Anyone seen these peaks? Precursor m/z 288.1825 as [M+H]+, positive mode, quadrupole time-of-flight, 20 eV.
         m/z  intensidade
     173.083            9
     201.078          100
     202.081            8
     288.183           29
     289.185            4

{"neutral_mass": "287.1746", "candidate_formulas": "C12H22FN5O2 (-1.8 ppm), C15H21N5O (+2.1 ppm), C13H26N3O2P (-3.6 ppm), C15H29NS2 (+3.8 ppm), C12H25N5OS (-9.6 ppm); 10 CHNOPSFCl formulas within 10 ppm", "formula": "C15H21N5O", "smiles": "CCN(Cc1ccc(C(=O)Nc2nnc[nH]2)cc1)C(C)C"}
